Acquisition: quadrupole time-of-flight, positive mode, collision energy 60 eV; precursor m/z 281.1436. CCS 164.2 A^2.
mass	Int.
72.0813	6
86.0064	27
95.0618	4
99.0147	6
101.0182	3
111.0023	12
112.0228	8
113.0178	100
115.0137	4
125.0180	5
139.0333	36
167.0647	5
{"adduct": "[M+H]+", "formula": "C13H20N4OS", "smiles": "CN(C(=O)NC1CCN(c2nccs2)CC1)C1CC1", "name": "3-cyclopropyl-3-methyl-1-[1-(1,3-thiazol-2-yl)piperidin-4-yl]urea"}
